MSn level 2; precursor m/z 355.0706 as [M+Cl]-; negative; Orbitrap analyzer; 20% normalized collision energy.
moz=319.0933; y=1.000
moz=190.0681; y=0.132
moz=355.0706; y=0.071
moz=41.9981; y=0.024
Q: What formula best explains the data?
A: C13H18F2N2O3S
Q: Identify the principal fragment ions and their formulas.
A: 319.0933 C13H17F2N2O3S-, 190.0681 C8H10F2NO2-
Q: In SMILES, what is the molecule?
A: COCc1ncc(C(=O)NCC2(O)CCC(F)(F)CC2)s1
